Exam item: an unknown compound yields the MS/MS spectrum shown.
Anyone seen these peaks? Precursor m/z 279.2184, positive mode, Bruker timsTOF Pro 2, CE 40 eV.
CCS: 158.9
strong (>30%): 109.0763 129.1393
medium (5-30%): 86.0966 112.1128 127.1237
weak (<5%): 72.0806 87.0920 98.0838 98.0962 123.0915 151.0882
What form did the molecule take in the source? [M+H]+
Formula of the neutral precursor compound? C15H26N4O
Give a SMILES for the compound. CCC1CN(C)CCN1C(=O)CCc1cnn(C)c1C
